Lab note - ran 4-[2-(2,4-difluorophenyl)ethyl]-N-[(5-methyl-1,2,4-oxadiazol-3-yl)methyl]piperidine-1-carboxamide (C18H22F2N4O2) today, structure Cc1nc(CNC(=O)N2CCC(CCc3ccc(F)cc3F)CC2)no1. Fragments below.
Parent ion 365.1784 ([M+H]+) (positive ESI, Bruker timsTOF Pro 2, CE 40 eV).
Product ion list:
127.036 [100] [C7H5F2+]; 141.052 [5] [C8H7F2+]; 153.052 [13] [C9H7F2+]; 167.068 [7] [C10H9F2+]; 181.084 [3] [C11H11F2+]; 224.126 [2] [C13H16F2N+]; 226.141 [6] [C13H18F2N+]; 252.120 [5] [C14H16F2NO+]
